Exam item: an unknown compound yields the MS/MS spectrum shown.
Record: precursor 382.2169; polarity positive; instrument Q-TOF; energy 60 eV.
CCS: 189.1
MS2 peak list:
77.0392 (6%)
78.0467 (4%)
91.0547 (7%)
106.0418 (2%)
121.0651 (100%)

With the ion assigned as [M+H]+, the free molecule has mass 382.2169 - 1.0073 = 381.2096.
How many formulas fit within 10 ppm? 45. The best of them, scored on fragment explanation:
C19H29ClFN5 +0.2 ppm, 100%
C27H27NO +0.9 ppm, 100%
C19H31N3O3S +2.7 ppm, 100%
C20H24FN7 +5.0 ppm, 100%
C16H27N7O4 -7.4 ppm, 100%
NOTE: C19H31N3O3S and C27H27NO tie on coverage -> reporting C19H31N3O3S (+2.7 ppm, RDBE 6)
Explained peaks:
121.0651 C8H9O+, loss of C11H23N3O2S; methoxybenzyl
91.0547 C7H7+, loss of C12H25N3O3S; benzyl/tropylium
78.0467 C6H6+, loss of C13H26N3O3S
77.0392 C6H5+, loss of C13H27N3O3S; phenyl
Assigned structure COc1ccc(CN2CCCN(S(=O)(=O)N3CCCCCC3)CC2)cc1; molecular formula C19H31N3O3S.
